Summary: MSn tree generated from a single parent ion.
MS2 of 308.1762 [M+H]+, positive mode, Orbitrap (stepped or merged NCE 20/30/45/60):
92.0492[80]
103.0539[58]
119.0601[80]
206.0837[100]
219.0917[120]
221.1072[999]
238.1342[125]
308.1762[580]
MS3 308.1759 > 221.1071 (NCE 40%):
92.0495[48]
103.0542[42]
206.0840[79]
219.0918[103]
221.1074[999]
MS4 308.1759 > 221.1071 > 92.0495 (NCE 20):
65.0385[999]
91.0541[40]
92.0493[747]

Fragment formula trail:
C19H22N3O+ -(C4H9NO)-> C15H13N2+ -(C9H7N)-> C6H6N+
Formula: C19H21N3O
Smiles: c1ccccc1CC(NC(=O)C(C)C)c1nc2ccccc2[nH]1
